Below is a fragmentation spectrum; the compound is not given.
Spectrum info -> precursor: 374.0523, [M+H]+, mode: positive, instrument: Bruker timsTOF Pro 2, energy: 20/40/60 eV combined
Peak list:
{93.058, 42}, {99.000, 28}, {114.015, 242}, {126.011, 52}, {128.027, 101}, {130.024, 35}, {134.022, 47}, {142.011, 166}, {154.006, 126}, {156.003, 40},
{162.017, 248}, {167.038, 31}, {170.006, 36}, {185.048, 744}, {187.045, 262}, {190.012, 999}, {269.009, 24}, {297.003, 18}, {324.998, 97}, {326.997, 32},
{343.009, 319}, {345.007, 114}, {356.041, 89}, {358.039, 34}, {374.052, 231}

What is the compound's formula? C15H11ClF3N3O3. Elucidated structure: CNC(=O)c1cc(NC(=O)c2ccc(C(F)(F)F)[nH]c2=O)ccc1Cl.
